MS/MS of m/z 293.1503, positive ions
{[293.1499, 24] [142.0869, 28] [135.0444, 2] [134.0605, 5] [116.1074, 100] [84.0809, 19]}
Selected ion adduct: [M+H]+. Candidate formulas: C15H20N2O4 (+2.5 ppm), C18H19F3 (-2.9 ppm), C10H21ClN6O2 (+5.4 ppm), C15H23ClF2O (+8.5 ppm); 24 CHNOPSFCl formulas within 10 ppm. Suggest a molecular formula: C15H20N2O4. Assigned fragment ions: 142.0869 C7H12NO2+, 116.1074 C6H14NO+, 84.0809 C5H10N+. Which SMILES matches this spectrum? COCC1CCN(C(=O)NCc2ccc(C(=O)O)cc2)C1. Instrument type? Bruker timsTOF Pro 2. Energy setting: 20 eV. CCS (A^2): 172.0.
